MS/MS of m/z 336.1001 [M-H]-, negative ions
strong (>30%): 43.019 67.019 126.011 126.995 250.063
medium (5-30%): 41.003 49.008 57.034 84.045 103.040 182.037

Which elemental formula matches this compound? C17H20ClNO4. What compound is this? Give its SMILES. CC(C)(Oc1ccc(Cl)cc1)C(=O)NCCC(O)c1ccco1. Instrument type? Orbitrap ID-X, MSn scans merged into one pseudo-MS2. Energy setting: NCE 15/20/40/60 merged.
